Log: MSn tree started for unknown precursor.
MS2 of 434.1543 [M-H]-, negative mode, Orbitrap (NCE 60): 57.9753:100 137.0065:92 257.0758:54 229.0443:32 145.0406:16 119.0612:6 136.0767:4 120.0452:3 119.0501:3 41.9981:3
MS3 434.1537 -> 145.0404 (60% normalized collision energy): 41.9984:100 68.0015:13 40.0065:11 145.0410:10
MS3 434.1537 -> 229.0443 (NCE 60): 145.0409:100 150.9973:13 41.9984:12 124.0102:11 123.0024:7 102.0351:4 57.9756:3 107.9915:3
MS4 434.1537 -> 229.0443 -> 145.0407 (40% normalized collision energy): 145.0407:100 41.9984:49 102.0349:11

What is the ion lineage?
C24H24N3O3S- -(C12H15NO2)-> C12H9N2OS-
{"formula": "C24H25N3O3S", "smiles": "COc1ccccc1CCNC(=O)C1CCCc2sc(NC(=O)c3ccccc3)nc21"}
